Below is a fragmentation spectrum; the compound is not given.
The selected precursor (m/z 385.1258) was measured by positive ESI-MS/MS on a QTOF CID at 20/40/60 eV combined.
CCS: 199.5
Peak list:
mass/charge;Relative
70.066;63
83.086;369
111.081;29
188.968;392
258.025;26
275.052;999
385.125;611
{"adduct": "[M+H]+", "formula": "C17H24N2O4S2", "smiles": "C1CN(C(=O)C2CCCCC2)CC1NC(=O)c1csc(S(C)(=O)=O)c1"}
